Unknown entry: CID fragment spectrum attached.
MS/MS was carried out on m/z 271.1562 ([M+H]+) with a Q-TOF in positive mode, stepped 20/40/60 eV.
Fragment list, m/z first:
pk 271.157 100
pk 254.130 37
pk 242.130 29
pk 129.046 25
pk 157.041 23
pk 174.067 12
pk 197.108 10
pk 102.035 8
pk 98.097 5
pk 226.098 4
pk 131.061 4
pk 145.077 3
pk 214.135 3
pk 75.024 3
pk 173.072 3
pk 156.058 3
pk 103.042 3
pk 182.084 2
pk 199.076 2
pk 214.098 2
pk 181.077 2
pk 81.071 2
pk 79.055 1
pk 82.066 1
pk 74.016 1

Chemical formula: C15H18N4O
Elucidated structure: CC1(C)NCCC1NC(=O)c1ccnc2ccncc12
